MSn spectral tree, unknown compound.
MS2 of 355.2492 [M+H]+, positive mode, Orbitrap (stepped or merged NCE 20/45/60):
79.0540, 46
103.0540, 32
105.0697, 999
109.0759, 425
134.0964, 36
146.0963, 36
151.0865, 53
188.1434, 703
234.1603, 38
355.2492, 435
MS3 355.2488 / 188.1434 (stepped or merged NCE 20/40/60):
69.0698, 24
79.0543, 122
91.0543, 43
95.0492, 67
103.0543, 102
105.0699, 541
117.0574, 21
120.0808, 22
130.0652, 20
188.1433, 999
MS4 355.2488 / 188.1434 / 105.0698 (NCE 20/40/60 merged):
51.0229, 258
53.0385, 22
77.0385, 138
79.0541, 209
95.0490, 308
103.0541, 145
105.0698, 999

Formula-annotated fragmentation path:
C21H31N4O+, minus C8H13N3O gives C13H18N+, minus C5H9N gives C8H9+
Formula: C21H30N4O
Smiles: Cc1c(CCC(=O)NC2CCN(CCc3ccccc3)CC2)cnn1C
